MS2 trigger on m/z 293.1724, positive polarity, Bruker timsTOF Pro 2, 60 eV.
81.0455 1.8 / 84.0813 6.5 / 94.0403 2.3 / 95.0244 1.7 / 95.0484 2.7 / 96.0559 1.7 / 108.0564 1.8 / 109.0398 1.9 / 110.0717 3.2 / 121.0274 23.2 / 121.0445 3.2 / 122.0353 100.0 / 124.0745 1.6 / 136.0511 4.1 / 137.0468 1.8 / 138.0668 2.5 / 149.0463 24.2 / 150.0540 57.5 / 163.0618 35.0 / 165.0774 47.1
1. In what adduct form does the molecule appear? [M+H]+
2. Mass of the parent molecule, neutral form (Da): 292.1648
3. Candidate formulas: C13H20N6O2 (+1.2 ppm), C8H21ClN10 (+4.1 ppm), C21H21F (+8.2 ppm); 18 CHNOPSFCl formulas within 10 ppm
4. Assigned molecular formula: C13H20N6O2
5. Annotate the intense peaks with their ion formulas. 165.0774 C7H9N4O+, 163.0618 C7H7N4O+, 149.0463 C6H5N4O+, 122.0353 C5H4N3O+, 121.0274 C7H5O2+
6. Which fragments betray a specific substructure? 84.0813 = tetrahydropyridinium (piperidine type)
7. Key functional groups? amide, urea, piperidine, pyrimidine
8. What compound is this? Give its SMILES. CN(C)c1ncc(NC(=O)N2CCCC(C(N)=O)C2)cn1
9. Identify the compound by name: N1-[2-(dimethylamino)pyrimidin-5-yl]piperidine-1,3-dicarboxamide
